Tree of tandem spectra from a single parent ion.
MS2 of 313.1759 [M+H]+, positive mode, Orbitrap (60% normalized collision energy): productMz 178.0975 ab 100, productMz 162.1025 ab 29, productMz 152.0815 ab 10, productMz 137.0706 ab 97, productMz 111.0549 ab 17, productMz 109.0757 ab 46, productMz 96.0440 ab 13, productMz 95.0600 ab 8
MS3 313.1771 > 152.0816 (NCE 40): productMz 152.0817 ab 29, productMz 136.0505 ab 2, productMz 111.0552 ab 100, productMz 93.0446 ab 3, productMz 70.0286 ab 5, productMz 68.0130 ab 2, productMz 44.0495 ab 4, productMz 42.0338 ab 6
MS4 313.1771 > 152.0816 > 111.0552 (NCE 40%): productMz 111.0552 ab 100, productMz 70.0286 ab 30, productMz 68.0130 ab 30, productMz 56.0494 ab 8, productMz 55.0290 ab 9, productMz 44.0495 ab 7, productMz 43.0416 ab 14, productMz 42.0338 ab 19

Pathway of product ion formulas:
C16H21N6O+ -(C9H11N3)-> C7H10N3O+ -(C2H3N)-> C5H7N2O+
{"formula": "C16H20N6O", "smiles": "COc1cc(N2CCN(c3ccnc(C4CC4)n3)CC2)ncn1"}
